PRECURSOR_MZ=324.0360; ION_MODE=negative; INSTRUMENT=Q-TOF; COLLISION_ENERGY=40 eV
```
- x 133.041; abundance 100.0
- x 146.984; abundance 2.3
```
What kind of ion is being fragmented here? [M-H]-. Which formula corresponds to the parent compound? C14H10ClF2N3O2. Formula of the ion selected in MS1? C14H9ClF2N3O2-. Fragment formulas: 133.041 C7H5N2O-. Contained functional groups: amide; urea; benzene ring; aryl fluoride; aryl chloride. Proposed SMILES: NC(=O)Nc1cccc(NC(=O)c2cc(F)c(F)cc2Cl)c1. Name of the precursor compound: N-[3-(carbamoylamino)phenyl]-2-chloro-4,5-difluorobenzamide.
